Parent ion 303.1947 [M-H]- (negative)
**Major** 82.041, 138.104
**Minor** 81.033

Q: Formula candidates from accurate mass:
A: C12H25FN6O2 (-1.1 ppm), C15H24N6O (+2.7 ppm), C17H30F2S (-5.4 ppm), C19H28O3 (-6.1 ppm), C10H24F4N6 (+7.0 ppm); 14 CHNOPSFCl formulas within 10 ppm
Q: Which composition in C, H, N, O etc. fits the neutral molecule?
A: C15H24N6O
Q: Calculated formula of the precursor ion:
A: C15H23N6O-
Q: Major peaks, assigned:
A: 138.104 C7H12N3-; 82.041 C3H4N3-
Q: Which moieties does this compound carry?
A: urea, pyrazole
Q: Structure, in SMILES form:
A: CC(C)Cn1nccc1NC(=O)Nc1ccnn1CC(C)C
Q: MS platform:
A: Bruker timsTOF Pro 2
Q: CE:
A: 40 eV
Q: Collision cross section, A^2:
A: 176.7
